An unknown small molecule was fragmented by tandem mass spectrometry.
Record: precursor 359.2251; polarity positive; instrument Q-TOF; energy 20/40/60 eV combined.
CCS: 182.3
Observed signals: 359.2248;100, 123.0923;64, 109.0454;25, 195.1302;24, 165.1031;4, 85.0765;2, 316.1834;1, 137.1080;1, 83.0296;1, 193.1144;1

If [M+H]+ is correct, the neutral compound is 359.2251 - 1.0073 = 358.2178 Da.
33 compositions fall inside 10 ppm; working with C20H27FN4O (+2.6 ppm; RDBE 9).
Top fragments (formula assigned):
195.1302 C11H16FN2+, loss of C9H12N2O
165.1031 C9H13N2O+, loss of C11H15FN2
109.0454 C7H6F+, loss of C13H22N4O; fluorobenzyl
What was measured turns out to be N1(Cc2ccccc2F)CCN(C(=O)CCc2c(C)nn(C)c2C)CC1, i.e. C20H27FN4O.
